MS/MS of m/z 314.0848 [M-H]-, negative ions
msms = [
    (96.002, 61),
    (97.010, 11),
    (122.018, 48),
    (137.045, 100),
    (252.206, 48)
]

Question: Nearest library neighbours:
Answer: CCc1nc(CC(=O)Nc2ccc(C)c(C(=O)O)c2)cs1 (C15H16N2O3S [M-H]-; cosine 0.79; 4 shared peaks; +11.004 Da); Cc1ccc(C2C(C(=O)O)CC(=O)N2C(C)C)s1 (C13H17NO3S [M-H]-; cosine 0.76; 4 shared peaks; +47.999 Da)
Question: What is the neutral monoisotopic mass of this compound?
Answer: 315.0929
Question: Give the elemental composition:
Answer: C17H17NO3S
Question: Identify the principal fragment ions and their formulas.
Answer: 137.045 C8H9S-, 97.010 C8H-
Question: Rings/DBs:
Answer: 10
Question: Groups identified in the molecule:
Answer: carboxylic acid; amide; benzene ring; thiophene
Question: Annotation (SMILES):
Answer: Cc1ccc(C2CC2C(=O)NCc2cccc(C(=O)O)c2)s1
Question: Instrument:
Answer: Bruker timsTOF Pro 2
Question: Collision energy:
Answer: 40 eV
Question: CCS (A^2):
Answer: 200.7
